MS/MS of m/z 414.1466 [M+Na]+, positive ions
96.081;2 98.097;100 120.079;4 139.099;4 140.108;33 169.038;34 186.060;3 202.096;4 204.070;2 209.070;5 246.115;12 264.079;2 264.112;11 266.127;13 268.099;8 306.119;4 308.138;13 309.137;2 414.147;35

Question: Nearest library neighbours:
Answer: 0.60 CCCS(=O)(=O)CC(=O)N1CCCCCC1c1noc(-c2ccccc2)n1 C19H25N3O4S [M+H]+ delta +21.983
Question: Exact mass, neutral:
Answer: 391.1566
Question: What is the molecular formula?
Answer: C19H25N3O4S
Question: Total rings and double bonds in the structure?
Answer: 9
Question: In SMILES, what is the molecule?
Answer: CC(C)S(=O)(=O)CC(=O)N1CCCCCC1c1noc(-c2ccccc2)n1
Question: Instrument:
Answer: Bruker timsTOF Pro 2
Question: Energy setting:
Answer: 40 eV
Question: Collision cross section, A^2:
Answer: 247.5
